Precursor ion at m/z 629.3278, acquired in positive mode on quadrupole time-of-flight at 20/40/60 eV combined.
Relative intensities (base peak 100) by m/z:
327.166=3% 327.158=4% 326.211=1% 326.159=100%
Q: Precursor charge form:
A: [2M+Na]+
Q: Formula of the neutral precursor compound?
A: C15H21N5O2
Q: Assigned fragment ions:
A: 326.159 C15H21N5NaO2+
